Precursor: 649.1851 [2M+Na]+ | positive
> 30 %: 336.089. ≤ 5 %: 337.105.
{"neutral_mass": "313.0984", "formula": "C14H19NO5S", "instrument": "Bruker timsTOF Pro 2", "collision_energy": "stepped 20/40/60 eV", "ccs": "238.3"}
